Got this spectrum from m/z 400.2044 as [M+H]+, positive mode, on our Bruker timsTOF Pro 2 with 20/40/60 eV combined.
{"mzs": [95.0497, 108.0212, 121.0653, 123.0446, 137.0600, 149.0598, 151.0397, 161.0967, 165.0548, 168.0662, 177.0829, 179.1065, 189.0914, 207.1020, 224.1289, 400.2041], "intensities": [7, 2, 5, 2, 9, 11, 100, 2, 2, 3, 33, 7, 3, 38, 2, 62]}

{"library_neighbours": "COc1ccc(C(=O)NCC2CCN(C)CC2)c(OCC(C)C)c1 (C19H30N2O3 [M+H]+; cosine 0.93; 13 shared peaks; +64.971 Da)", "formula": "C22H26FN3O3", "smiles": "COc1ccc(C(=O)NCCc2nc3cc(F)ccc3n2C)c(OCC(C)C)c1"}
